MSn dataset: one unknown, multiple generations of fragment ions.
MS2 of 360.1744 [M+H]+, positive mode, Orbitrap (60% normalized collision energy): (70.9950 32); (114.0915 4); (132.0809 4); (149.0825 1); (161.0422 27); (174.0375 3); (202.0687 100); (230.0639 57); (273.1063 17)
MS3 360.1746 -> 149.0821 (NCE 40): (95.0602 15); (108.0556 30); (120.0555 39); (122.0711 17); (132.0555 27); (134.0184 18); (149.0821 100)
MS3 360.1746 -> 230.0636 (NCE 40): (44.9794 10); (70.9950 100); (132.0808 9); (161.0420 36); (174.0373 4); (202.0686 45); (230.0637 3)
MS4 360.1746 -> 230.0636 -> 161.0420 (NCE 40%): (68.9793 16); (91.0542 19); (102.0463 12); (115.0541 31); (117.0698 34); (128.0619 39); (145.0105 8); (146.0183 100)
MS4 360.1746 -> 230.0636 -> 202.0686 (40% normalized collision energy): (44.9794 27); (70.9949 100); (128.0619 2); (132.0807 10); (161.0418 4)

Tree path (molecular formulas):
C19H26N3O2S+ -(C6H14N2O)-> C13H12NOS+ -(CO)-> C12H12NS+
Formula	C19H25N3O2S
Smiles	CCc1ccc(-c2nc(C)c(C(=O)NCCN3CCOCC3)s2)cc1
